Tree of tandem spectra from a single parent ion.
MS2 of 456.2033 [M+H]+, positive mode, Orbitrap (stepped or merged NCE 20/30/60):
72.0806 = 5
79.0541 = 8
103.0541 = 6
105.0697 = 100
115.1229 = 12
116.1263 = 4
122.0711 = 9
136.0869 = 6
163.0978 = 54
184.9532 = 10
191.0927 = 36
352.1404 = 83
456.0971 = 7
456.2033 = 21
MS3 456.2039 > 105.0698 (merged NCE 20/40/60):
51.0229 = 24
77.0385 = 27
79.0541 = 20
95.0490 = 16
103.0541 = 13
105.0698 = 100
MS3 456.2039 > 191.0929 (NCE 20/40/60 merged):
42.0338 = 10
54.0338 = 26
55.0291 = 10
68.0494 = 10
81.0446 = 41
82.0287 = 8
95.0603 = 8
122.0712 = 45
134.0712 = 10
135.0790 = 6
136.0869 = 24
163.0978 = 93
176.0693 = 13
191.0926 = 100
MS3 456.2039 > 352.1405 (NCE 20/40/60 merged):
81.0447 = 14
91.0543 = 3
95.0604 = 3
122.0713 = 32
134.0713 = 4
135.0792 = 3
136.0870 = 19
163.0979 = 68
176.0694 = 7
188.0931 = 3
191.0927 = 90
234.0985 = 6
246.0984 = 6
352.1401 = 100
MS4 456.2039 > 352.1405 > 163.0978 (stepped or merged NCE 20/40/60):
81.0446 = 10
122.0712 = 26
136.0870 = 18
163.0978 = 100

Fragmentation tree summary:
C26H26N5O3+ -(C18H17N5O3)-> C8H9+
C26H26N5O3+ -(C8H8)-> C18H18N5O3+
Neutral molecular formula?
C26H25N5O3
Structure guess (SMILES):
Cc1c(C)n2c3c(=O)n(CC(=O)c4ccccc4)c(=O)n(C)c3nc2n1C(C)c1ccccc1
